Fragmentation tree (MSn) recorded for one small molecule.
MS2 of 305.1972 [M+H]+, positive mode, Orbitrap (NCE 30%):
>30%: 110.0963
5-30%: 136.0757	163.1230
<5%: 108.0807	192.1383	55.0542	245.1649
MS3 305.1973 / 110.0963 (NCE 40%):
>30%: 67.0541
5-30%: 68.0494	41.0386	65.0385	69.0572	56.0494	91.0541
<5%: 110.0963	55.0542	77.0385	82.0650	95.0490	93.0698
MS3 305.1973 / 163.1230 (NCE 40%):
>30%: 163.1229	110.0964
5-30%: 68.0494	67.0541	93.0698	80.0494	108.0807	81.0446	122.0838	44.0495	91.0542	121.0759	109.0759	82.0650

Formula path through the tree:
C16H25N4O2+, minus C9H13N3O2 gives C7H12N+
Formula: C16H24N4O2
Smiles: COCc1cn(C2CC3CCC(C2)N3C(=O)C2CCC2)nn1
